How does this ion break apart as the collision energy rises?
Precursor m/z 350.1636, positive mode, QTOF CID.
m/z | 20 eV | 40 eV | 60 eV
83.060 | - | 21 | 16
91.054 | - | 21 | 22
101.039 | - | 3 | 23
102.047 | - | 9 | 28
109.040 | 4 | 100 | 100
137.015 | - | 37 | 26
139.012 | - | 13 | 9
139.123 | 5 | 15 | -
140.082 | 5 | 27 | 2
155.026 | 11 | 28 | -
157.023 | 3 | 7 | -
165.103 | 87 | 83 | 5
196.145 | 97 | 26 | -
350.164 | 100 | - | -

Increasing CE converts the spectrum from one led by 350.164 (C18H25ClN3O2+) to one led by 109.040 (C5H5N2O+).
{"adduct": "[M+H]+", "formula": "C18H24ClN3O2", "smiles": "Cc1c(C(=O)N(C)C(CO)c2ccc(Cl)cc2)cnn1CC(C)C"}
